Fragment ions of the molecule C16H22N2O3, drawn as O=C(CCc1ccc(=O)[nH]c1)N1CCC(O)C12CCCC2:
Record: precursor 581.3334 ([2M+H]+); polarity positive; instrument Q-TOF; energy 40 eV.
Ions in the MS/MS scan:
Peak m/z: 124.1127,167.0807,273.1595,291.1704
Int.: 7,3,8,100
ann: C8H14N+,C8H11N2O2+,C16H21N2O2+,C16H23N2O3+
Ion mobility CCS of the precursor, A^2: 227.9
